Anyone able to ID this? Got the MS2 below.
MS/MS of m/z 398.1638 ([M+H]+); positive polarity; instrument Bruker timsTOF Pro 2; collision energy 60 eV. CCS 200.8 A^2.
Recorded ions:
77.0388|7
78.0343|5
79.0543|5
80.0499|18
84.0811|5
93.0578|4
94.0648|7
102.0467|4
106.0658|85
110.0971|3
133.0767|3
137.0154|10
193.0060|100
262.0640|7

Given [M+H]+, one obtains M = 398.1638 - 1.0073 = 397.1565 Da.
Elemental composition C22H24ClN3O2 (+2.1 ppm, RDBE 12), picked from 104 formulas within 10 ppm.
My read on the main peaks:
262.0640 C14H13ClNO2+, loss of C8H12N2
193.0060 C10H6ClO2+, loss of C12H19N3
137.0154 C8H6Cl+, loss of C14H19N3O2
106.0658 C7H8N+, loss of C15H17ClN2O2
94.0648 C6H8N+, loss of C16H17ClN2O2
80.0499 C5H6N+, loss of C17H19ClN2O2
77.0388 C6H5+, loss of C16H20ClN3O2; phenyl
Annotation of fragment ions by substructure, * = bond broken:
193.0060 *C(=O)c1oc2ccc(Cl)cc2c1C
106.0658 *C(C)c1ccncc1
94.0648 *C(*)c1ccncc1
80.0499 *c1ccncc1
Solution: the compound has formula C22H24ClN3O2 and SMILES Cc1c(C(=O)NC2CCN(C(C)c3ccncc3)CC2)oc2ccc(Cl)cc12.
Spatial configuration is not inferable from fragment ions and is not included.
